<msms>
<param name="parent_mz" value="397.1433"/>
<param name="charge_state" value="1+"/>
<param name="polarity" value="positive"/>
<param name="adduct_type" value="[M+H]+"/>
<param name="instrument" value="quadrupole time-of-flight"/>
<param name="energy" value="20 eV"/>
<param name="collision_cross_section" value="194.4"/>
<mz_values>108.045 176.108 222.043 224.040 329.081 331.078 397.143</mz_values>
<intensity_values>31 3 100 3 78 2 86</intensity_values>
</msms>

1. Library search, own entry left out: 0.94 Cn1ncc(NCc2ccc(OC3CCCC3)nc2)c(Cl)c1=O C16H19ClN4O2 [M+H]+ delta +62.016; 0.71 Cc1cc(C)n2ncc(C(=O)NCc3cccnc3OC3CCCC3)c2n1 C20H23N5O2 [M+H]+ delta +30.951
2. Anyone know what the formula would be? C21H21ClN4O2
3. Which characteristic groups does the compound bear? benzene ring; pyridine; aryl chloride
4. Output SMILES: c1ccccc1-n1ncc(NCc2cccnc2OC2CCCC2)c(Cl)c1=O
